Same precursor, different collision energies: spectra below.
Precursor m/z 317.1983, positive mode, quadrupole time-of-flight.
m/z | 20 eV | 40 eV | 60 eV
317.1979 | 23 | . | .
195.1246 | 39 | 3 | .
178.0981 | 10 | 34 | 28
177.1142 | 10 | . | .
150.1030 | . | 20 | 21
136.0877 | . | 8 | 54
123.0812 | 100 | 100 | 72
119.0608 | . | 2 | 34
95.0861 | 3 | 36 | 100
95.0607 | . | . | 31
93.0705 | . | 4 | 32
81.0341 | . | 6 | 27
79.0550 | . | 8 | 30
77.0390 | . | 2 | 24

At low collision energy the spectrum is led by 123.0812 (C8H11O+); at high energy, 95.0861 (C7H11+) takes over.
ADDUCT	[M+H]+
FRAGMENTS	195.1246 C9H15N4O+; 178.0981 C9H12N3O+; 177.1142 C9H13N4+; 150.1030 C8H12N3+; 136.0877 C7H10N3+; 123.0812 C8H11O+; 119.0608 C7H7N2+; 95.0861 C7H11+
FORMULA	C17H24N4O2
SMILES	Cn1nccc1C1NC(=O)CCC1NC(=O)C=C1CCCCC1
NAME	2-cyclohexylidene-N-[(2R,3R)-2-(1-methyl-1H-pyrazol-5-yl)-6-oxopiperidin-3-yl]acetamide
